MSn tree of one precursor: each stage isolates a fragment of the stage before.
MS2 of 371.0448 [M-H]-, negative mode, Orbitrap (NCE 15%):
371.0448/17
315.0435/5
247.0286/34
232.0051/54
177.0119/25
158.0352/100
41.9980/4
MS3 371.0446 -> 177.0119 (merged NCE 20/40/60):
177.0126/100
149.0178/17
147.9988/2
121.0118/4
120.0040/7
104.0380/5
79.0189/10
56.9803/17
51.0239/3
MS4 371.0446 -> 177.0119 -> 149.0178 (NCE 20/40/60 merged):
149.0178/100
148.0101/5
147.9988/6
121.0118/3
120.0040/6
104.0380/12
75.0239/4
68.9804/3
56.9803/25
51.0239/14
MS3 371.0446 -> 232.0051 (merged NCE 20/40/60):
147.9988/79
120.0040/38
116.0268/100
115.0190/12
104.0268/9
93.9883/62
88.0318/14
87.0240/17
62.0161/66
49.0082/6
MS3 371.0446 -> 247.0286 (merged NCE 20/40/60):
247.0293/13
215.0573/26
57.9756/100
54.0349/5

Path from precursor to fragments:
C16H11N4O5S- -(C6H4O3)-> C10H7N4O2S-
1. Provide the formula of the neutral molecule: C16H12N4O5S
2. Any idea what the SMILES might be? COC(=O)c1ccc(CSc2n[nH]c(=O)c3cc(-c4ccco4)nn23)o1
3. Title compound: METHYL 5-({[2-(FURAN-2-YL)-4-OXO-4H,5H-PYRAZOLO[1,5-D][1,2,4]TRIAZIN-7-YL]SULFANYL}METHYL)FURAN-2-CARBOXYLATE
